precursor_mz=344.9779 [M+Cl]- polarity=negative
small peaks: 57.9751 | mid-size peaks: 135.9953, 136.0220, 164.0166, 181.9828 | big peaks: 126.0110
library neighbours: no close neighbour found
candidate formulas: C12H7F5O2S (-0.6 ppm), C7H13F2O7PS (-0.9 ppm), C17H4F2O4 (+2.4 ppm), C14H12Cl2N2S (-4.3 ppm); 44 CHNOPSFCl formulas within 5 ppm
formula: C14H12Cl2N2S
smiles: S=C(NCc1cccc(Cl)c1)Nc1ccc(Cl)cc1
instrument: Orbitrap ID-X
collision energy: 60% (normalized)
